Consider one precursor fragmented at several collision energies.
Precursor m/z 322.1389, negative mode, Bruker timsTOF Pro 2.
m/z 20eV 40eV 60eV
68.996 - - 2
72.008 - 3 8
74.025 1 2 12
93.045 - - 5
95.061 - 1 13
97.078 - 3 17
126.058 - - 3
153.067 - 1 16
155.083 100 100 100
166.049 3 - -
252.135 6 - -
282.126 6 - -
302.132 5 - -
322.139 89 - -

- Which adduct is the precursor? [M-H]-
- Fragment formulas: 155.083 C7H11N2O2-, 153.067 C7H9N2O2-, 97.078 C5H9N2-, 95.061 C5H7N2-, 74.025 C2H4NO2-
- Molecular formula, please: C13H20F3N3O3
- Structure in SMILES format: CC(C)C(NC(=O)N1CCC2OCC(=O)NC2C1)C(F)(F)F
